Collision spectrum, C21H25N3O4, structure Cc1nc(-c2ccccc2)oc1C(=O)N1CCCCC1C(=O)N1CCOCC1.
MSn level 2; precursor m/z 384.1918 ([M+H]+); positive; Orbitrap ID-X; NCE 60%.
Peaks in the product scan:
70.0287 (0.06) "C3H4NO+", 82.0651 (0.04) "C5H8N+", 84.0808 (0.11) "C5H10N+", 95.0491 (0.04) "C6H7O+", 104.0494 (0.11) "C7H6N+", 105.0335 (0.23) "C7H5O+", 114.0550 (0.18) "C5H8NO2+", 130.0651 (1.00) "C9H8N+", 153.1023 (0.02) "C8H13N2O+", 158.0600 (0.72) "C10H8NO+", 160.0757 (0.10) "C10H10NO+", 186.0550 (0.39) "C11H8NO2+"
